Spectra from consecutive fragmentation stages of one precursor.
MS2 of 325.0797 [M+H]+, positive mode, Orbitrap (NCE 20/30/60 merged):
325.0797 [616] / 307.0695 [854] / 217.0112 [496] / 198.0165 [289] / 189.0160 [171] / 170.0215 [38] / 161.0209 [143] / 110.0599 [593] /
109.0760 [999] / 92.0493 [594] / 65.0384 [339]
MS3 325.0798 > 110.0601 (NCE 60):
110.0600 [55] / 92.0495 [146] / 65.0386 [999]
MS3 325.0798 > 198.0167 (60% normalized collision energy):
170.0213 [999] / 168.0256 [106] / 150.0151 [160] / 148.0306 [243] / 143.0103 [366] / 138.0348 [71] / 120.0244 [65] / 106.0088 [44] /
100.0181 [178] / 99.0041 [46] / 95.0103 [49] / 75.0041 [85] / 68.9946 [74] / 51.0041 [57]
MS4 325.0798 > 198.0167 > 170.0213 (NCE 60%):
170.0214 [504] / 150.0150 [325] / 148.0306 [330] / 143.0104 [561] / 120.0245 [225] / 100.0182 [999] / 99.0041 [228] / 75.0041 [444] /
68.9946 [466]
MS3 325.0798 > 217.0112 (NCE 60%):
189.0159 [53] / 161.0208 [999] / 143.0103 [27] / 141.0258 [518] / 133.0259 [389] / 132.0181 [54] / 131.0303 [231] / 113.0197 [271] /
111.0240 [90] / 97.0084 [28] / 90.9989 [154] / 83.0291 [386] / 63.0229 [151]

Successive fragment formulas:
C15H12F3N2O3+ -(C6H9NO2)-> C9H3F3NO+ -(CO)-> C8H3F3N+
C15H12F3N2O3+ -(C6H8N2)-> C9H4F3O3+
What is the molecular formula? C15H11F3N2O3. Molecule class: Trifluoromethylbenzenes. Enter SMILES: Cc1cccc(NC(=O)c2ccc(C(F)(F)F)cc2C(=O)O)n1.
